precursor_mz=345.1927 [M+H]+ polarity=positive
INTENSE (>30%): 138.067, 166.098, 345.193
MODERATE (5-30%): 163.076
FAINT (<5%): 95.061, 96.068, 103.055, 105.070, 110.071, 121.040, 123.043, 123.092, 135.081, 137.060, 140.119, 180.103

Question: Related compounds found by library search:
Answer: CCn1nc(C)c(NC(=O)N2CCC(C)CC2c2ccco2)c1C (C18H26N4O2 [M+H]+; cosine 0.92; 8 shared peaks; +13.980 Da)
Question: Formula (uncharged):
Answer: C18H24N4O3
Question: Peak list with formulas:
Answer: 166.098 C8H12N3O+, 163.076 C10H11O2+, 138.067 C6H8N3O+, 137.060 C8H9O2+, 95.061 C5H7N2+
Question: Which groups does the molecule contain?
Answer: methoxy, urea, benzene ring, pyrazole
Question: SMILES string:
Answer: CCn1nc(C)c(NC(=O)NC2COc3c(cccc3OC)C2)c1C
Question: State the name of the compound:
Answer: 3-(1-ethyl-3,5-dimethyl-1H-pyrazol-4-yl)-1-(8-methoxy-3,4-dihydro-2H-1-benzopyran-3-yl)urea
Question: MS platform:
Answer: Bruker timsTOF Pro 2
Question: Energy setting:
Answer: stepped 20/40/60 eV
Question: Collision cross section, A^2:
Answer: 179.2
